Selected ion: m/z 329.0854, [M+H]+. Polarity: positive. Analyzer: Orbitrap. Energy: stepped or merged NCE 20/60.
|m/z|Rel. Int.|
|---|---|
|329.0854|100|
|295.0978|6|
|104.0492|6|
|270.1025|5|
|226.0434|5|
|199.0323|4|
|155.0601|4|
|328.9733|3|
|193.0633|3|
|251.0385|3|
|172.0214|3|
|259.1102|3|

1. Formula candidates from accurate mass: C19H12N4S (-0.4 ppm), C8H17FN6O3S2 (-1.9 ppm), C8H12ClF3N8O (+2.0 ppm), C17H19Cl2FO (-4.8 ppm); 45 CHNOPSFCl formulas within 5 ppm
2. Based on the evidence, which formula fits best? C19H12N4S
3. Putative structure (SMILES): N#Cc1sc2nnc(-c3ccccc3)c(-c3ccccc3)c2c1N
